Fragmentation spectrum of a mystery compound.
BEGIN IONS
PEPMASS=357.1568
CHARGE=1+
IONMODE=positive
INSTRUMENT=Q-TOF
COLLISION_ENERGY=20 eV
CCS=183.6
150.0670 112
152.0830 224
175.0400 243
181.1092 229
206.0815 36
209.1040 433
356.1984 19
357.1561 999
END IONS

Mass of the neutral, [M+H]+ basis: 357.1568 - 1.0073 = 356.1495 Da
How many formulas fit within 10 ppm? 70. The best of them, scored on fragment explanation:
C15H21FN4O5 -0.2 ppm, 99%
C11H20N10O2S +1.1 ppm, 99%
C16H25N2O5P -1.6 ppm, 99%
C18H20N4O4 +3.0 ppm, 99%
Rather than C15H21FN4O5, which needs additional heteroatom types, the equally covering C18H20N4O4 is selected (+3.0 ppm, RDBE 11).
Here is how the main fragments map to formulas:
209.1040 C9H13N4O2+, loss of C9H8O2
181.1092 C8H13N4O+, loss of C10H8O3
175.0400 C10H7O3+, loss of C8H14N4O
152.0830 C7H10N3O+, loss of C11H11NO3
150.0670 C7H8N3O+, loss of C11H13NO3
Structure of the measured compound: 3-methoxy-N-methyl-N-{[(2S,3S)-3-(1H-1,2,4-triazol-5-yl)oxolan-2-yl]methyl}-1-benzofuran-2-carboxamide, C18H20N4O4, COc1c(C(=O)N(C)CC2OCCC2c2ncn[nH]2)oc2ccccc12.
